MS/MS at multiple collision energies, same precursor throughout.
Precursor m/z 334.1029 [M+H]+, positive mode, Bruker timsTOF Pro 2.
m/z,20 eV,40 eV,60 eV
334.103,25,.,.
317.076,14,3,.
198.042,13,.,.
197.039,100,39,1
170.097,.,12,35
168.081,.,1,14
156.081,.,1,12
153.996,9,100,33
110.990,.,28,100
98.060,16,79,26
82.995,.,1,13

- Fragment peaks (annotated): 317.076 C16H14FN2O2S+, 153.996 C6H4NO2S+, 110.990 C5H3OS+, 98.060 C5H8NO+, 82.995 C4H3S+
- Which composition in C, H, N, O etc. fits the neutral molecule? C16H16FN3O2S
- Write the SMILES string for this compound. NC(=O)c1ccc(C(=O)N2CCNCC2c2cccc(F)c2)s1
- What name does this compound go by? 5-[2-(3-fluorophenyl)piperazine-1-carbonyl]thiophene-2-carboxamide
